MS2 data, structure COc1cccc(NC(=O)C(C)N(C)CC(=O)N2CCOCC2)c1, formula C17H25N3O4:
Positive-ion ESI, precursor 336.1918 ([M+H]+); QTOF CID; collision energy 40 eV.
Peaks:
70.0656 (43, C4H8N+), 72.0811 (7, C4H10N+), 98.0600 (3, C5H8NO+), 100.0761 (5, C5H10NO+), 114.0918 (7, C6H12NO+), 128.0710 (2, C6H10NO2+), 136.0761 (20, C8H10NO+), 150.0919 (4, C9H12NO+), 185.1293 (100, C9H17N2O2+)
CCS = 186.5
